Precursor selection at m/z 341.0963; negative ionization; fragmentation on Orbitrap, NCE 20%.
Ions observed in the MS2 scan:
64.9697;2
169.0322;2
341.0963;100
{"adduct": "[M-H]-", "formula": "C18H18N2O3S", "smiles": "Cc1ccc(S(=O)(=O)NCc2cncc(-c3ccco3)c2)cc1C"}
